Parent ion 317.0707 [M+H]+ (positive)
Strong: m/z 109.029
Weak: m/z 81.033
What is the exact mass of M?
316.0630
Which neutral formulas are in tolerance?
C10H15ClF2N2O5 (-1.1 ppm), C14H12N4O3S (+1.3 ppm), C12H19Cl2FO4 (-3.2 ppm), C8H15Cl2FN6O2 (+5.3 ppm), C16H13ClN2O3 (+6.2 ppm); 77 CHNOPSFCl formulas within 10 ppm
From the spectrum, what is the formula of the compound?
C14H12N4O3S
Label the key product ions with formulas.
109.029 C6H5O2+
SMILES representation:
Cc1occc1C(=O)Nc1nc(-c2c[nH]c(C(N)=O)c2)cs1
Which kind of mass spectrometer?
Bruker timsTOF Pro 2
Collision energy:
60 eV
CCS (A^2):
176.2
